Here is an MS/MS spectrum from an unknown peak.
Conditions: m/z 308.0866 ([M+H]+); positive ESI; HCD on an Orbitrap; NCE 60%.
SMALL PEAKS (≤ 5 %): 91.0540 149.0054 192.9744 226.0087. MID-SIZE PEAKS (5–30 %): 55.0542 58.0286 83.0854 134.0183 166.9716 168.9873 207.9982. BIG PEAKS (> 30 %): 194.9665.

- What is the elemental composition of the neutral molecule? C16H18ClNOS
- Translate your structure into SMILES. CN(C(=O)c1sc2ccccc2c1Cl)C1CCCCC1
